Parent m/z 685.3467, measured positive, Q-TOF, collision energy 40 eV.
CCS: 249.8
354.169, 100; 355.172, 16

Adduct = [2M+Na]+
Formula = C19H25NO4
Fragments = 354.169 C19H25NNaO4+
